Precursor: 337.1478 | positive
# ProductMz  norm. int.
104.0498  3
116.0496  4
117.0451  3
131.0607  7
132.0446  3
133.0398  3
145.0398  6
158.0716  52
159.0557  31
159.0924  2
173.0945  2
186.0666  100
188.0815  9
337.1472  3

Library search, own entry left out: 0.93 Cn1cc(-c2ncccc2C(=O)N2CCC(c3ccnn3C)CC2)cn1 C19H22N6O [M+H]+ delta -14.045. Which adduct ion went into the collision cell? [M+H]+. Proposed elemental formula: C16H18F2N4O2. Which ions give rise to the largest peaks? 188.0815 C10H10N3O+; 186.0666 C10H8N3O+; 159.0557 C9H7N2O+; 158.0716 C9H8N3+; 131.0607 C8H7N2+. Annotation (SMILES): Cn1cc(-c2ncccc2C(=O)N2CCC(COC(F)F)C2)cn1. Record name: 3-{3-[(difluoromethoxy)methyl]pyrrolidine-1-carbonyl}-2-(1-methyl-1H-pyrazol-4-yl)pyridine. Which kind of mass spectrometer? Bruker timsTOF Pro 2. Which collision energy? 40 eV. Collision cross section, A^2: 173.7.
